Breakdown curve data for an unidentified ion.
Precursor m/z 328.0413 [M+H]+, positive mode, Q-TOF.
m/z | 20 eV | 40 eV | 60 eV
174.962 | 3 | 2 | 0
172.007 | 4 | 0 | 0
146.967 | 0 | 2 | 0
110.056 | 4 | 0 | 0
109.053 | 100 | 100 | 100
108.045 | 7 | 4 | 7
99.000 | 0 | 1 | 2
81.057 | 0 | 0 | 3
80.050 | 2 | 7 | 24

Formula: C14H14ClNO4S
Smiles: CCOc1ccc(Cl)cc1S(=O)(=O)Nc1ccccc1O
